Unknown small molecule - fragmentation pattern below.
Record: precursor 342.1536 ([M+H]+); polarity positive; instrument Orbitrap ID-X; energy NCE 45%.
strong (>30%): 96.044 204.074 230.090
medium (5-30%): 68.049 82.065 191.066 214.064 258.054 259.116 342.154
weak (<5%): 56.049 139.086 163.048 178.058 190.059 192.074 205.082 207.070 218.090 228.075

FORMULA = C15H18F3N5O
NAME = 2-methyl-4-{4-[(3-methyl-1,2-oxazol-5-yl)methyl]piperazin-1-yl}-6-(trifluoromethyl)pyrimidine
SMILES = Cc1cc(CN2CCN(c3cc(C(F)(F)F)nc(C)n3)CC2)on1
